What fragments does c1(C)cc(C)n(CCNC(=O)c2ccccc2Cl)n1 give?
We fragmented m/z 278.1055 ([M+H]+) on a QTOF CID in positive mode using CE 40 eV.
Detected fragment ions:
111.000 14 C6H4Cl+
123.092 2 C7H11N2+
138.995 100 C7H4ClO+
182.038 30 C9H9ClNO+
Collision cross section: 161.4
